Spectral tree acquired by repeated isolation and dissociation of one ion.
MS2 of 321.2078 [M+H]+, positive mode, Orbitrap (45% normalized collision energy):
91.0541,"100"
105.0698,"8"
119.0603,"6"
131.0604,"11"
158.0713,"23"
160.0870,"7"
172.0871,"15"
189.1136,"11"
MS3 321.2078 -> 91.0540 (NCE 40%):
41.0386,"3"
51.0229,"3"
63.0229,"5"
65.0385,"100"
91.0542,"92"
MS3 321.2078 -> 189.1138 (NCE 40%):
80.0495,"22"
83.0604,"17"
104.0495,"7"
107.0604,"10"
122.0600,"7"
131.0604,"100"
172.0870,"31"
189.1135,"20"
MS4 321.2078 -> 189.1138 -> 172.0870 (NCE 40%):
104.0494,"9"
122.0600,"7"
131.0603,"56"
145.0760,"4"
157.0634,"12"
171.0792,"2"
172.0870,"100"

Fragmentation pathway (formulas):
C20H25N4+ -(C13H18N4)-> C7H7+
C20H25N4+ -(C10H12)-> C10H13N4+ -(H3N)-> C10H10N3+
- Candidate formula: C20H24N4
- What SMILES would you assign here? Cc1nccn1-c1ncccc1CNC(c1ccccc1)C(C)C
